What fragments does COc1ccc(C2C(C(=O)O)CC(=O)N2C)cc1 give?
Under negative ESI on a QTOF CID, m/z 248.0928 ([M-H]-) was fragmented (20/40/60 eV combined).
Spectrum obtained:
major, > 30 %	132.0578 [C9H8O-] 248.0927 [C13H14NO4-]
moderate, 5–30 %	147.0812 [C10H11O-] 131.0497 [C9H7O-]
Collision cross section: 174.4
